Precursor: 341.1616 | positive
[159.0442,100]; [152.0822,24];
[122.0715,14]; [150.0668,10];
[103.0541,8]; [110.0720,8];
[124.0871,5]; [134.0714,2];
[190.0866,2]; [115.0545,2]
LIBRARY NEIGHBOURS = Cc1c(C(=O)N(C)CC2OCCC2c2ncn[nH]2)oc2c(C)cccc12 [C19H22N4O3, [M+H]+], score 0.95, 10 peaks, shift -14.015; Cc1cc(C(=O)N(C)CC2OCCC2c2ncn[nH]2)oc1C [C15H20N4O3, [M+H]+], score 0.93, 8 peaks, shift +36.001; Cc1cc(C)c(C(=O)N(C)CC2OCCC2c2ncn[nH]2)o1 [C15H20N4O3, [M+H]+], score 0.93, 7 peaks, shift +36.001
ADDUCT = [M+H]+
NEUTRAL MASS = 340.1535
CANDIDATE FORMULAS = C10H22ClFN8O2 (+1.5 ppm), C18H20N4O3 (+2.3 ppm), C17H25ClN2O3 (-3.1 ppm), C16H17FN8 (-5.0 ppm); 48 CHNOPSFCl formulas within 10 ppm
FORMULA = C18H20N4O3
SMILES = Cc1c(C(=O)N(C)CC2OCCC2c2ncn[nH]2)oc2ccccc12
INSTRUMENT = Bruker timsTOF Pro 2
COLLISION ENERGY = 40 eV
CCS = 182.2
